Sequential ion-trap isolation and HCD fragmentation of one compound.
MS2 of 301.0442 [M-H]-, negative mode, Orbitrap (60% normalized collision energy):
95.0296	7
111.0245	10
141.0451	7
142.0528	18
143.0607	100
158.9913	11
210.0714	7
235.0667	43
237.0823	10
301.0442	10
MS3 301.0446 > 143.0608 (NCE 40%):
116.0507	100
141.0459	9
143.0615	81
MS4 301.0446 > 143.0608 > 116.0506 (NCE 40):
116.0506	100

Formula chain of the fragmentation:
C15H10FN2O2S- -(C6H3FO2S)-> C9H7N2- -(CHN)-> C8H6N-
1. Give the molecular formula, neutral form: C15H11FN2O2S
2. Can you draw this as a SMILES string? c1nc2ccccc2cc1NS(=O)(=O)c1ccc(F)cc1
3. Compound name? 4-FLUORO-N-(QUINOLIN-3-YL)BENZENESULFONAMIDE
